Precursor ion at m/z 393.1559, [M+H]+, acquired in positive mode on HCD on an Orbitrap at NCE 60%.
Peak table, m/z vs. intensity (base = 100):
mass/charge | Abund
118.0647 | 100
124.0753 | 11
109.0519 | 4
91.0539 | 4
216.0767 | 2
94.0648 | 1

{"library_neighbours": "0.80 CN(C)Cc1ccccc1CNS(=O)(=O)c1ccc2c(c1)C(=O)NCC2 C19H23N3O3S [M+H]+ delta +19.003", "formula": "C21H20N4O4", "precursor_ion": "C21H21N4O4+", "diagnostic_ions": "91.0539 = benzyl/tropylium", "smiles": "C1c2ccccc2N(C(C)=O)C1c1nc(CC(=O)Nc2ccccc2OC)no1"}
